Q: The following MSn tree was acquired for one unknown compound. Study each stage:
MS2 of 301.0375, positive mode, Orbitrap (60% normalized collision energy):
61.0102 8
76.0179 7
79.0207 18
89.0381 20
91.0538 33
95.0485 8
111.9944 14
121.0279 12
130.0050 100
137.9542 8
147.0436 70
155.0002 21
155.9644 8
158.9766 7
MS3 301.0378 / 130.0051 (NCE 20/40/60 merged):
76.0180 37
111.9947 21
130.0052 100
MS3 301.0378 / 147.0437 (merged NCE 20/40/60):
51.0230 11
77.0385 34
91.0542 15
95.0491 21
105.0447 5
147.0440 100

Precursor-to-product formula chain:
C15H10ClN2O3+, minus C6H3ClN2O gives C9H7O2+
Anyone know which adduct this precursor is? [M+H]+
Anyone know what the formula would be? C15H9ClN2O3
Structure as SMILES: O=C(Nc1ccc(Cl)cn1)c1cc(=O)c2ccccc2o1
